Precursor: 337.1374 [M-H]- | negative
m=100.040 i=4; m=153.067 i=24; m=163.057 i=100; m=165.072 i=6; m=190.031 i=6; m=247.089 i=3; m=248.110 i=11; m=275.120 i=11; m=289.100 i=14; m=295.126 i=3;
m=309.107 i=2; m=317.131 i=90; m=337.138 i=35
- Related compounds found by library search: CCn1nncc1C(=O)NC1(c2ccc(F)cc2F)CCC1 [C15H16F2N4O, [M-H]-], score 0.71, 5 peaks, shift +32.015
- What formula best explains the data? C17H20F2N2O3
- Can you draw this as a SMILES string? CC(=O)N1CC(O)CC1C(=O)NC1(c2ccc(F)cc2F)CCC1
- Instrument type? Bruker timsTOF Pro 2
- Which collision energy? 20 eV
- CCS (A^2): 173.6
